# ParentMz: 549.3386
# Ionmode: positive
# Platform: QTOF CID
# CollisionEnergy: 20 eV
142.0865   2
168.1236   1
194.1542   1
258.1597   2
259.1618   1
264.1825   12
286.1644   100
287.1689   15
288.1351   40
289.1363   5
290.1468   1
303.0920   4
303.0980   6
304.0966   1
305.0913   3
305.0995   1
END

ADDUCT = [2M+Na]+
NEUTRAL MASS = 263.1746
FORMULA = C13H21N5O
FRAGMENTS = 286.1644 C13H21N5NaO+
SMILES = C(C)(C(=O)N1CCCCC1Cc1nn[nH]n1)C1CC1
NAME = 2-cyclopropyl-1-{2-[(2H-1,2,3,4-tetrazol-5-yl)methyl]piperidin-1-yl}propan-1-one
